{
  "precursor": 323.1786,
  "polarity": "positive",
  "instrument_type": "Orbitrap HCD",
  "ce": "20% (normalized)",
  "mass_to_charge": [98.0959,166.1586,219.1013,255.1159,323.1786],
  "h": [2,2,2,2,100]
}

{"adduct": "[M+H]+", "formula": "C17H26N2O2S", "smiles": "O=S(=O)(NCC1CCN(C2CCCC2)CC1)c1ccccc1"}
